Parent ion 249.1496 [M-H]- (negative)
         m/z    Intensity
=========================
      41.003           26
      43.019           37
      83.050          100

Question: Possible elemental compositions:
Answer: C15H22O3 (-0.1 ppm), C13H24F2S (+0.8 ppm), C8H22N6OS (-2.8 ppm), C12H23FO4 (-4.6 ppm); 6 CHNOPSFCl formulas within 5 ppm
Question: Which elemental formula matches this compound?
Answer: C15H22O3
Question: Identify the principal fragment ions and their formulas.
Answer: 83.050 C5H7O-; 43.019 C2H3O-; 41.003 C2HO-
Question: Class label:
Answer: Sesquiterpenoids
Question: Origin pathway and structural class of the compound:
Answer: Terpenoids > Sesquiterpenoids > Eudesmane sesquiterpenoids
Question: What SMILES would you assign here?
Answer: C=C(C(=O)O)C1CC2=C(C)CCCC2(C)CC1O
Question: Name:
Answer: 2-[(2R,3S,4aR)-3-hydroxy-4a,8-dimethyl-2,3,4,5,6,7-hexahydro-1H-naphthalen-2-yl]prop-2-enoic acid
Question: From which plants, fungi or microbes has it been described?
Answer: Neopallasia pectinata, Artemisia pectinata
Question: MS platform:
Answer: Orbitrap ID-X
Question: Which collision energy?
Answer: 60% (normalized)
